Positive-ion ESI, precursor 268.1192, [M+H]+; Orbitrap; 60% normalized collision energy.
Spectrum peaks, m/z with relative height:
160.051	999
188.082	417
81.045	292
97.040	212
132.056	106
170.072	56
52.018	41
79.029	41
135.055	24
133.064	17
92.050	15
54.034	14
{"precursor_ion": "C14H14N5O+", "formula": "C14H13N5O", "rdbe": "11", "groups": "amide; benzene ring; imidazole", "smiles": "CCn1c(NC(=O)c2cnccn2)nc2ccccc21", "name": "N-(1-ethyl-1H-1,3-benzodiazol-2-yl)pyrazine-2-carboxamide"}
